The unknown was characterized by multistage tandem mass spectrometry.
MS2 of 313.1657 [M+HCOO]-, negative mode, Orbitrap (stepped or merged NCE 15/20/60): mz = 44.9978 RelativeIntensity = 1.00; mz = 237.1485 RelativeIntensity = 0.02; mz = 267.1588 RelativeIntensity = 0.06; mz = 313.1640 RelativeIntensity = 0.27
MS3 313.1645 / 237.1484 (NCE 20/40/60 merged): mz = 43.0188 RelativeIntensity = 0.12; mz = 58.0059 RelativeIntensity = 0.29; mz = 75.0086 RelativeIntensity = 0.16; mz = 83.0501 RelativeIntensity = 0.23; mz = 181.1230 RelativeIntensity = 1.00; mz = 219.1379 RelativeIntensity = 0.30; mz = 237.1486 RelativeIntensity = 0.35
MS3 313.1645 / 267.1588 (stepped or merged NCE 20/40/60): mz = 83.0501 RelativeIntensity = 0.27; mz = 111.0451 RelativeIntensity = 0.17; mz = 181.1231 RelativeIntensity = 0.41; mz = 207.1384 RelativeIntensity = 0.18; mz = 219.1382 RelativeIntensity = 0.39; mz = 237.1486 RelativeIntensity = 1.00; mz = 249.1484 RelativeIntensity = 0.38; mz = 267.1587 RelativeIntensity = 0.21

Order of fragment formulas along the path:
C16H25O6-, minus C2H4O3 gives C14H21O3-
C16H25O6-, minus CH2O2 gives C15H23O4-
formula	C15H24O4
class	Lipids and lipid-like molecules > Prenol lipids
smiles	CC1(C)CC2C(C1)C1(C)CC13C(O)OCC3(O)C2O
